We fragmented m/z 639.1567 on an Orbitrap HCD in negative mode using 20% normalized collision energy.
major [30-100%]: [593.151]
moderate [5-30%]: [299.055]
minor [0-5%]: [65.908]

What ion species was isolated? [M+HCOO]-. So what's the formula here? C27H30O15. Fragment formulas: 593.151 C27H29O15-; 299.055 C16H11O6-. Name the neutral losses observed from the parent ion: CH2O2 (formic acid from the adduct) to 593.151. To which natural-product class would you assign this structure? Shikimates and Phenylpropanoids > Flavonoids > Flavones. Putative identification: 3'-Methoxyapiin. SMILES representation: COc1cc(-c2cc(=O)c3c(O)cc(OC4OC(CO)C(O)C(O)C4OC4OCC(O)(CO)C4O)cc3o2)ccc1O. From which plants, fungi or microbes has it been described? Apium graveolens.
